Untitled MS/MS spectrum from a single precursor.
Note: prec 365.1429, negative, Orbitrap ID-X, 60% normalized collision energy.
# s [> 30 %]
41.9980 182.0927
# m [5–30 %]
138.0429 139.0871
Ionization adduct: [M-H]-
Top-ranked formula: C17H20F2N4O3
Give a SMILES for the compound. CC(NC(=O)N1CCC2(CC1)NC(=O)N(C)C2=O)c1cccc(F)c1F
